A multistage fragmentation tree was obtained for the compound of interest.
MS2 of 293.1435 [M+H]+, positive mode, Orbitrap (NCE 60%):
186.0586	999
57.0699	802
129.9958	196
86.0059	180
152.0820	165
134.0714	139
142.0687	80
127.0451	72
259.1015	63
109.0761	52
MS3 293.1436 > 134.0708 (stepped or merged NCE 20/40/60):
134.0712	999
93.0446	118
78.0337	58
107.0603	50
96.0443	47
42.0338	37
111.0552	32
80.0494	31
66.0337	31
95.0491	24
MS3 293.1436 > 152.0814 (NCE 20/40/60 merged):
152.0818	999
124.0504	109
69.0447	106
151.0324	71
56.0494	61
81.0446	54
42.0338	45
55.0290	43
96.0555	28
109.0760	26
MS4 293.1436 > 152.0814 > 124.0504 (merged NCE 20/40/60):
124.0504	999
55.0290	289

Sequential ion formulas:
C14H21N4OS+ -(C7H13NOS)-> C7H8N3+
C14H21N4OS+ -(C7H11NS)-> C7H10N3O+ -(C2H4)-> C5H6N3O+
What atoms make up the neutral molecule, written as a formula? C14H20N4OS
Compound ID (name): 2-tert-butyl-N-(3-ethyl-1-methyl-1H-pyrazol-4-yl)-1,3-thiazole-4-carboxamide
Structure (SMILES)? c1(C(=O)Nc2cn(C)nc2CC)csc(C(C)(C)C)n1
